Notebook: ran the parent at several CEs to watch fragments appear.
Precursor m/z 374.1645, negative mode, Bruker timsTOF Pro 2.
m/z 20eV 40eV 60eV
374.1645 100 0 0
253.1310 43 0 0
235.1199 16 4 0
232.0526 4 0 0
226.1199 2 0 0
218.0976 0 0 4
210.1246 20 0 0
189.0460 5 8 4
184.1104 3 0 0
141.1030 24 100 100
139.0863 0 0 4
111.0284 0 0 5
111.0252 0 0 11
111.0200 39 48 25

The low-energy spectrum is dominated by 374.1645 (C18H21FN5O3-), the high-energy spectrum by 141.1030 (C7H13N2O-).
The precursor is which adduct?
[M-H]-
What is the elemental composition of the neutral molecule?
C18H22FN5O3
Report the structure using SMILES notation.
CC(NC(=O)N1CCCC(CC(N)=O)C1)c1nc(-c2cccc(F)c2)no1
